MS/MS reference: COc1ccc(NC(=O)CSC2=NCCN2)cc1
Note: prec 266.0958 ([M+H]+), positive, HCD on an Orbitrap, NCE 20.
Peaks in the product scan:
117.0480:4[C4H9N2S+] 143.0272:100[C5H7N2OS+] 223.0536:44[C10H11N2O2S+] 249.0691:6[C12H13N2O2S+] 266.0958:64[C12H16N3O2S+]
